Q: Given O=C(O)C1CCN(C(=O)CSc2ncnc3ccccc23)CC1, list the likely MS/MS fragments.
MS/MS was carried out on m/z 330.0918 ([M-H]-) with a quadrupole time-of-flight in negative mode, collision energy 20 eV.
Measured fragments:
strong (>30%): 128.072 173.019 201.013 330.093
medium (5-30%): 161.018 175.033
CCS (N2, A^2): 189.3
